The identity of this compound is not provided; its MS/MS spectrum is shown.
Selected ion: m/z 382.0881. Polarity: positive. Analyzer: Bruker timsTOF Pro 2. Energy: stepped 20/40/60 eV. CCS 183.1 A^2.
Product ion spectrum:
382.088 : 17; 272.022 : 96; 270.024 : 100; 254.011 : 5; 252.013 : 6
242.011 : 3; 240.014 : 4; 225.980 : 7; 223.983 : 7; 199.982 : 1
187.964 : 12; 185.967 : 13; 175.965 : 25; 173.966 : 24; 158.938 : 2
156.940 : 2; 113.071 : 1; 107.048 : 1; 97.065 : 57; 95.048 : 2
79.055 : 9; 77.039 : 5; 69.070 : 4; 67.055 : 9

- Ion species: [M+H]+
- What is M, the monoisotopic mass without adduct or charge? 381.0800
- State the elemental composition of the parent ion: C15H21BrN5O2+
- Determine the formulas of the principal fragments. 270.024 C10H13BrN3O+; 185.967 C5H5BrN3+; 173.966 C4H5BrN3+; 97.065 C6H9O+; 79.055 C6H7+
- Fragment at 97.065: C6H9O+
- Single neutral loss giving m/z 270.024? C5H8N2O
- What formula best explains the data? C15H20BrN5O2
- Double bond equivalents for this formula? 8
- Annotated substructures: aniline nitrogen; pyrimidine; aryl bromide
- Give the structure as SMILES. CC(C)c1noc(C(Nc2ncc(Br)cn2)C2CCOCC2)n1
